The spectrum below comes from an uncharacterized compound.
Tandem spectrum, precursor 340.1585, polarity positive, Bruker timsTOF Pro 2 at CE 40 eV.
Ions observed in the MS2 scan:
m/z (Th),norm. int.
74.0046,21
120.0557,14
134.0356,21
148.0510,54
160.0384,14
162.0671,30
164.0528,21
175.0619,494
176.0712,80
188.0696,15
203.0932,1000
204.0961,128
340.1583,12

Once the [M+H]+ adduct is accounted for, M = 340.1585 - 1.0073 = 339.1512 Da.
42 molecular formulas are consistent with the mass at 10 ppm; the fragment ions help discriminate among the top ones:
C16H23FN3O2P +0.1 ppm, 100%
C17H23ClFN3O -0.4 ppm, 100%
C15H19F2N5O2 +1.6 ppm, 100%
C17H25NO4S +2.3 ppm, 100%
C15H22FN5OS -5.0 ppm, 100%
Coverage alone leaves C15H19F2N5O2 and C17H25NO4S tied. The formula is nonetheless C15H19F2N5O2 (+1.6 ppm, RDBE 8).
Observed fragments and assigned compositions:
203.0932 C10H11N4O+, loss of C5H9F2NO
175.0619 C8H7N4O+, loss of C7H13F2NO
148.0510 C7H6N3O+, loss of C8H14F2N2O
Fragment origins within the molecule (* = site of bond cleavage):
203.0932 *C(=O)c1cn(CC)nc1-c1cnn(C)c1
175.0619 *C(=O)c1cn(*)nc1-c1cnn(C)c1
The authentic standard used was 4-[2-(difluoromethyl)morpholine-4-carbonyl]-1-ethyl-1'-methyl-1H,1'H-3,4'-bipyrazole, C15H19F2N5O2, SMILES CCn1cc(C(=O)N2CCOC(C(F)F)C2)c(-c2cnn(C)c2)n1.
